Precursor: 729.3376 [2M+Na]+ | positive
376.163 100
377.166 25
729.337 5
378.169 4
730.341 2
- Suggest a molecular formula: C20H23N3O3
- Instrument: Bruker timsTOF Pro 2
- Collision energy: stepped 20/40/60 eV
- CCS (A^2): 271.1
